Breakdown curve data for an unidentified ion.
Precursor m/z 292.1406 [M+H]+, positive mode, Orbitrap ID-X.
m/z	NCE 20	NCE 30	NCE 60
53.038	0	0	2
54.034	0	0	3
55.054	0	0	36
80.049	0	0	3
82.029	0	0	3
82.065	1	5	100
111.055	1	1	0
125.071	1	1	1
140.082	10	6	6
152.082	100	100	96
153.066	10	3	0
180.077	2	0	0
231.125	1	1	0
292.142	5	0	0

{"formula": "C13H17N5O3", "smiles": "Cc1noc(C)c1NC(=O)Cn1nc2n(c1=O)CCCC2"}
